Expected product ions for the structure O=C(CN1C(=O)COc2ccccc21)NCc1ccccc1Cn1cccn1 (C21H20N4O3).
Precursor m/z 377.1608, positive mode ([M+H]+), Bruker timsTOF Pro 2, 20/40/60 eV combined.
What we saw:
Peak: 77.039 / 12 | Peak: 79.054 / 5 | Peak: 91.055 / 6 | Peak: 93.070 / 10 | Peak: 106.066 / 5 | Peak: 107.050 / 15 | Peak: 120.081 / 39 | Peak: 134.061 / 100 | Peak: 162.056 / 68 | Peak: 171.092 / 17 | Peak: 188.119 / 7 | Peak: 190.051 / 26 | Peak: 309.124 / 20 | Peak: 377.162 / 40
